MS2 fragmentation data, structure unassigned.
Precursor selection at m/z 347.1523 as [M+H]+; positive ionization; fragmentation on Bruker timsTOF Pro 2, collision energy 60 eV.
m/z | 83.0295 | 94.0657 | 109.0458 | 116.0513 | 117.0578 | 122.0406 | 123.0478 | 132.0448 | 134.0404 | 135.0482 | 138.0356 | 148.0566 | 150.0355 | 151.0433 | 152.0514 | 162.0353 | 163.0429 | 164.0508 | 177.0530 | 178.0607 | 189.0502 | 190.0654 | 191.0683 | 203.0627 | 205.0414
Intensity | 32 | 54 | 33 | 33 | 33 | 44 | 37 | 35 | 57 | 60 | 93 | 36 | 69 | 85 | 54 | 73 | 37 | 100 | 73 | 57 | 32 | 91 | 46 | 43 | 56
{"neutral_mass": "346.1441", "precursor_ion": "C17H20FN4O3+", "fragments": "164.0508 C9H7FNO+; 162.0353 C9H5FNO+; 150.0355 C8H5FNO+; 138.0356 C7H5FNO+; 135.0482 C8H6FN+", "formula": "C17H19FN4O3", "smiles": "CC1CN(C(=O)c2cn(CC3(C)COC3)nn2)c2cccc(F)c2O1"}
